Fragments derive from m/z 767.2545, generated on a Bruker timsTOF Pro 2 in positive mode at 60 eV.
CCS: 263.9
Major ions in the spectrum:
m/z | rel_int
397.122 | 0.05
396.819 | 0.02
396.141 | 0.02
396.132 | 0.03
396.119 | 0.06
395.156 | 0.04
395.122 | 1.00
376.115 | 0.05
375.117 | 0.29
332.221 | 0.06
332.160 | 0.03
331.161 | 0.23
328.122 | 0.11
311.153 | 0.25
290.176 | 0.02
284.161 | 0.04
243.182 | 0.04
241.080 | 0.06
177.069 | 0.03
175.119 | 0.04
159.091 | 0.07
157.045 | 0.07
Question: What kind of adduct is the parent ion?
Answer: [2M+Na]+
Question: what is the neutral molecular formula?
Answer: C17H22F2N2O3S
Question: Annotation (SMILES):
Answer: C(CC)Cn1c(S(=O)(=O)Cc2ccc(OC(F)F)cc2)nc(C)c1C
Question: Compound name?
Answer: 1-butyl-2-{[4-(difluoromethoxy)phenyl]methanesulfonyl}-4,5-dimethyl-1H-imidazole
